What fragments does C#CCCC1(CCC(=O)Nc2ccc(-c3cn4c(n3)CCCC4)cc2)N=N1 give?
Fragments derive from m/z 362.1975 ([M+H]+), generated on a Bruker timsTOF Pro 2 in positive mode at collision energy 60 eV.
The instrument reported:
high (> 30 %): 213.127, 186.116, 254.130, 212.121
mid (5–30 %): 226.134, 171.082, 172.088
